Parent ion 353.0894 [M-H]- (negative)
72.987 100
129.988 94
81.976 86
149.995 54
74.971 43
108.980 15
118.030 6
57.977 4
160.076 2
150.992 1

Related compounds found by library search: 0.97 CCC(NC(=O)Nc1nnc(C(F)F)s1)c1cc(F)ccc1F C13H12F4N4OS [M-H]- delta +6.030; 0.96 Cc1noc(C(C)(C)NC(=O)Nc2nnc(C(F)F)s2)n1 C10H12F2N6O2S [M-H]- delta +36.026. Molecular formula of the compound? C15H16F2N4O2S. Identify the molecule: 1-[cyclopropyl(4-methoxyphenyl)methyl]-3-[5-(difluoromethyl)-1,3,4-thiadiazol-2-yl]urea. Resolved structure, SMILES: COc1ccc(C(NC(=O)Nc2nnc(C(F)F)s2)C2CC2)cc1. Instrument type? Bruker timsTOF Pro 2. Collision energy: 60 eV. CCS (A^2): 188.2.
